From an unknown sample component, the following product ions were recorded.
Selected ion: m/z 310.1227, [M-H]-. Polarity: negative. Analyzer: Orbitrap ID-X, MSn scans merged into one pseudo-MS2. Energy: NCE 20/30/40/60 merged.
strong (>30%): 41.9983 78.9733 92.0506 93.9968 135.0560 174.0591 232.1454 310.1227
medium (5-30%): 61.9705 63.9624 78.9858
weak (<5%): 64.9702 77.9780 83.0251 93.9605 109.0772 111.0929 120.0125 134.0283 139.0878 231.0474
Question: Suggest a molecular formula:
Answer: C14H21N3O3S
Question: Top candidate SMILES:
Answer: Cc1ncccc1C(=O)NCC1CCN(S(C)(=O)=O)CC1
